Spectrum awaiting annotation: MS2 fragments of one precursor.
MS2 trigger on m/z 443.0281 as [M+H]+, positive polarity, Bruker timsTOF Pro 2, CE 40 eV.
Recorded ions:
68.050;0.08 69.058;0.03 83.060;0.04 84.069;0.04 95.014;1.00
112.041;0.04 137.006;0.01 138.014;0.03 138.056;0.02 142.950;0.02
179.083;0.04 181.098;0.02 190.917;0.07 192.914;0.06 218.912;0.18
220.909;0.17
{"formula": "C17H19BrN2O5S", "smiles": "CCOc1ccc(Br)cc1S(=O)(=O)N1CCN(C(=O)c2ccco2)CC1"}
